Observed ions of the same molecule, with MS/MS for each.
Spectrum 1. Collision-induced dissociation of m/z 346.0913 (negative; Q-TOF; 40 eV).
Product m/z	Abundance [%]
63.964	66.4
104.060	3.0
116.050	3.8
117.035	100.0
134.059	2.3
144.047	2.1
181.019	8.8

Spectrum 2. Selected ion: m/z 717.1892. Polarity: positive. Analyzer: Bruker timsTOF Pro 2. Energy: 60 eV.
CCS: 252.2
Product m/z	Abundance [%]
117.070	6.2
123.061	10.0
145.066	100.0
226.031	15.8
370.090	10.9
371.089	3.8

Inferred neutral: 347.0986 from 346.0913 as [M-H]-, 347.1000 from 717.1892 as [2M+Na]+
Which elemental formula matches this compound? C18H18FNO3S. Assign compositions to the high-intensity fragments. from the [M-H]- precursor, 181.019 C8H7NO2S-; 116.050 C8H6N-; 63.964 O2S-. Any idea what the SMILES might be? Cc1ccc(CS(=O)(=O)NC(C)c2cc3ccccc3o2)c(F)c1. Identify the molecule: N-[1-(1-benzofuran-2-yl)ethyl]-1-(2-fluoro-4-methylphenyl)methanesulfonamide.
